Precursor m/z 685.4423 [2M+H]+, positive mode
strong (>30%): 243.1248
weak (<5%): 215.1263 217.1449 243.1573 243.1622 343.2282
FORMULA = C18H26N6O
FRAGMENTS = 243.1248 C13H15N4O+
RDBE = 9
SMILES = Cc1cc(C)nc(-n2cc(C(=O)N3CCCNCC3)c(C(C)C)n2)n1
NAME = 1-[1-(4,6-dimethylpyrimidin-2-yl)-3-(propan-2-yl)-1H-pyrazole-4-carbonyl]-1,4-diazepane
INSTRUMENT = Bruker timsTOF Pro 2
COLLISION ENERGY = 60 eV
CCS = 267.7
